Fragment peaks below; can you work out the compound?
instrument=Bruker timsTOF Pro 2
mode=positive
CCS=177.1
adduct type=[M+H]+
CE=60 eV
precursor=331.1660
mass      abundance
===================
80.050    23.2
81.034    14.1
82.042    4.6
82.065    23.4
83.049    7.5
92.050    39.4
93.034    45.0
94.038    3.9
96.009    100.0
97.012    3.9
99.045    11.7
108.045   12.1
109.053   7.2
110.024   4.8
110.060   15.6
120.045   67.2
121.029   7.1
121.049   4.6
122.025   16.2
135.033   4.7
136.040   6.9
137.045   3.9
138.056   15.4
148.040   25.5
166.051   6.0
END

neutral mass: 330.1580
precursor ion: C18H23N2O4+
fragments: 148.040 C8H6NO2+; 120.045 C7H6NO+; 96.009 C4H2NO2+; 93.034 C6H5O+; 92.050 C6H6N+
formula: C18H22N2O4
rdbe: 9
groups: amide; benzene ring
smiles: Cc1ccccc1OC(C)CNC(=O)c1ncoc1C1CCCO1
